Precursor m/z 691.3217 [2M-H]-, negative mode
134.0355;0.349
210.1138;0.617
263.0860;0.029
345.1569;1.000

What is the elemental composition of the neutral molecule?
C17H22N4O4
Which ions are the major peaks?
345.1569 C17H21N4O4-, 210.1138 C11H16NO3-, 134.0355 C6H4N3O-
Detected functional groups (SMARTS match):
carboxylic acid; amide; pyridine; piperidine
SMILES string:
O=C(O)CCC1CCCN(C(=O)CCn2nc3ccccn3c2=O)C1
MS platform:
Bruker timsTOF Pro 2
Collision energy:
40 eV
CCS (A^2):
247.4
